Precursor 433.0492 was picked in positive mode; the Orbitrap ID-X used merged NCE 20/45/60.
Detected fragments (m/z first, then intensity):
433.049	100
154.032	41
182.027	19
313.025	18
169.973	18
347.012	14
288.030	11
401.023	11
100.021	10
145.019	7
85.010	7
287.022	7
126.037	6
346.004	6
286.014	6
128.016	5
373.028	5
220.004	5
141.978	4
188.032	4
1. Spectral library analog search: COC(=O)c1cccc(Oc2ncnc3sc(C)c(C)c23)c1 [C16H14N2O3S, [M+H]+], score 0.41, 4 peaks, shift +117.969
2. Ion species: [M+H]+
3. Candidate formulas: C14H13F5N2O6S (+1.1 ppm), C17H15F3N2O4S2 (-1.4 ppm), C13H12F4N2O10 (-2.0 ppm), C20H10Cl2N8 (+3.2 ppm), C13H17ClF3N4O3PS (+4.5 ppm); 177 CHNOPSFCl formulas within 5 ppm
4. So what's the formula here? C17H15F3N2O4S2
5. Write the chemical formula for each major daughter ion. 401.023 C16H12F3N2O3S2+, 373.028 C15H12F3N2O2S2+, 313.025 C13H8F3N2O2S+, 169.973 C6H4NOS2+
6. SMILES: COC(=O)C(C)Sc1nc2c(c(=O)n1-c1ccc(OC(F)(F)F)cc1)SCC2
